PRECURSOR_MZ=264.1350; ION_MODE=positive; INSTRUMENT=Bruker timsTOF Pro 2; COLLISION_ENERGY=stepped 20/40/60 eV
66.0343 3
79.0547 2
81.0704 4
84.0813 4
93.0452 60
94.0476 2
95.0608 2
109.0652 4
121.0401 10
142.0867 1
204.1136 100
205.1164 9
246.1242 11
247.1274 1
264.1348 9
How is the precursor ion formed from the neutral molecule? [M+H]+
Neutral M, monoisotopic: 263.1270
Assigned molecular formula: C13H17N3O3
Annotated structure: C1CCCC(CC(=O)O)N1C(=O)c1nccnc1C
